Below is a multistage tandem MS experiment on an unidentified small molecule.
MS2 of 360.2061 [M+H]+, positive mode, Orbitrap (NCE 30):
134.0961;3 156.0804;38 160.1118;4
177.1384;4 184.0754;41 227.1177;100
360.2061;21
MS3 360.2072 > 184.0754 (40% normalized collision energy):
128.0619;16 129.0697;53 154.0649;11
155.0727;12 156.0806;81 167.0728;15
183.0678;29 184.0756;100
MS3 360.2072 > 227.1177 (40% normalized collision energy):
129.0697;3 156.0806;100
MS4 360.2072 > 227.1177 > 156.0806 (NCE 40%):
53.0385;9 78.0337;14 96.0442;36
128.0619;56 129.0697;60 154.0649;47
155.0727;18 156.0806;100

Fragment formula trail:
C23H26N3O+ -(C11H16N2)-> C12H10NO+
C23H26N3O+ -(C9H11N)-> C14H15N2O+ -(C3H5NO)-> C11H10N+
Q: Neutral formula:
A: C23H25N3O
Q: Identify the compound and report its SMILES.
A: c12ccccc1CN(CCNC(=O)Cc1cccn1-c1ccccc1)CC2
Q: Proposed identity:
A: 2-(1-PHENYL-1H-PYRROL-2-YL)-N-[2-(1,2,3,4-TETRAHYDROISOQUINOLIN-2-YL)ETHYL]ACETAMIDE
